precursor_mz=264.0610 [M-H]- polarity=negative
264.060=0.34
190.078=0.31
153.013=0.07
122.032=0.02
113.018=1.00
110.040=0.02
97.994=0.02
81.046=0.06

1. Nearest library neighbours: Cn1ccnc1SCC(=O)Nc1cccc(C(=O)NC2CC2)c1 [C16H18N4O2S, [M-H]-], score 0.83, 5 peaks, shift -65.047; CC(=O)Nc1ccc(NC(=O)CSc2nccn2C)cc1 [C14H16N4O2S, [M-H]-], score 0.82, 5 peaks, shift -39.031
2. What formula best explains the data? C12H12FN3OS
3. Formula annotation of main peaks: 153.013 C6H5N2OS-, 113.018 C4H5N2S-, 81.046 C4H5N2-
4. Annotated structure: Cn1ccnc1SCC(=O)Nc1cccc(F)c1
5. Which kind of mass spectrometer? Bruker timsTOF Pro 2
6. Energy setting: 20 eV
7. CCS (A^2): 157.0
